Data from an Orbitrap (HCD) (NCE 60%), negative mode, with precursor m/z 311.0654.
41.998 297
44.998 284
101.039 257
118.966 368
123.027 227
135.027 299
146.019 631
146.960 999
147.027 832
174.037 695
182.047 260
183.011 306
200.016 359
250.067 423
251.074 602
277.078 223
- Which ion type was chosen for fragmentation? [M-H]-
- Monoisotopic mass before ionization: 312.0733
- Provide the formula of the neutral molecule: C17H13FN2OS
- Which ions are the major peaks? 200.016 C11H6NOS-, 174.037 C10H8NS-, 41.998 CNO-
- Are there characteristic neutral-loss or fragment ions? 41.998 = cyanate
- Proposed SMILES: Nc1sc(-c2ccccc2)cc1C(=O)Nc1ccc(F)cc1
